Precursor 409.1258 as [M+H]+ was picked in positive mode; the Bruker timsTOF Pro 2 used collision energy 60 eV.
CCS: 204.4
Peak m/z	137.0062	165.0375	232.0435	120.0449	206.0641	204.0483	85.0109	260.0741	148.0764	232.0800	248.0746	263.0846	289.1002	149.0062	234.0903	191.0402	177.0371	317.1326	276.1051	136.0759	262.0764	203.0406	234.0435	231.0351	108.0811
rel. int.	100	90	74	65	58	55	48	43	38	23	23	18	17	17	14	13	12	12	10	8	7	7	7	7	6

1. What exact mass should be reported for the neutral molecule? 408.1177
2. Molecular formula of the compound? C19H24N2O4S2
3. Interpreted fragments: 232.0435 C12H10NO2S+; 206.0641 C11H12NOS+; 204.0483 C11H10NOS+
4. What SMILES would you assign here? CCOc1ccc(-c2nc(CC)c(C(=O)N(C)C3CCS(=O)(=O)C3)s2)cc1
